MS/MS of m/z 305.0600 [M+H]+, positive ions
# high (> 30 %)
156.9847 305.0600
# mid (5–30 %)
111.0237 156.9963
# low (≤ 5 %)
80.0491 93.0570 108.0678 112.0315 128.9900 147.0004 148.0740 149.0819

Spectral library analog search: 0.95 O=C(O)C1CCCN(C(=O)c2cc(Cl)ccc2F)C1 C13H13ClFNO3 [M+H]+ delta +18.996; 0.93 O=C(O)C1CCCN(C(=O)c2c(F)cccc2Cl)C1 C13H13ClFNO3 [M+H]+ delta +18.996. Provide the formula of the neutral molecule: C14H10ClFN4O. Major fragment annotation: 156.9847 C7H3ClFO+. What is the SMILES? Cc1ccn2c(NC(=O)c3cc(F)ccc3Cl)nnc2c1. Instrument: Orbitrap ID-X. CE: NCE 15/20/45/60 merged.
